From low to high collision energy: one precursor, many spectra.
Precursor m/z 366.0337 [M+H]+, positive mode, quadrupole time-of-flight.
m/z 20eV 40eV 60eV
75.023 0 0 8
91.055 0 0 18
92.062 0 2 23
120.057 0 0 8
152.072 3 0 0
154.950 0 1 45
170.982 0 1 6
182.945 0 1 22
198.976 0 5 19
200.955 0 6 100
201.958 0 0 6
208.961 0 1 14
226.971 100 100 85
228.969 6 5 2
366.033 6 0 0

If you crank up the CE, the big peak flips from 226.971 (C9H8BrO2+) to 200.955 (C7H6BrO2+).
Q: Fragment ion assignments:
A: 226.971 C9H8BrO2+; 208.961 C9H6BrO+; 200.955 C7H6BrO2+; 198.976 C8H8BrO+; 182.945 C7H4BrO+; 154.950 C6H4Br+; 92.062 C7H8+; 91.055 C7H7+
Q: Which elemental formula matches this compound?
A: C16H16BrNO4
Q: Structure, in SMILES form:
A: O=C1CC2(CCC2)C(=O)N1Cc1cc2c(cc1Br)OCCO2
Q: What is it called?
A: 6-[(7-bromo-2,3-dihydro-1,4-benzodioxin-6-yl)methyl]-6-azaspiro[3.4]octane-5,7-dione
